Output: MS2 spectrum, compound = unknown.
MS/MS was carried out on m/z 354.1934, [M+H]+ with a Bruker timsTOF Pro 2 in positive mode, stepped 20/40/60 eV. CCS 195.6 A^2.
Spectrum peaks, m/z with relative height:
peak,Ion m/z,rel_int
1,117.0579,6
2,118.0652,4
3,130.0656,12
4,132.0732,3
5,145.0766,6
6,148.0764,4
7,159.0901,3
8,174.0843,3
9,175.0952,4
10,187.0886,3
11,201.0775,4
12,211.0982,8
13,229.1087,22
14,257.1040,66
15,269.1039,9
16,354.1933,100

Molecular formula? C19H23N5O2. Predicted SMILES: Cc1c(-c2ccncc2)n[nH]c1NC(=O)C1CC(=O)N(C2CCCC2)C1.
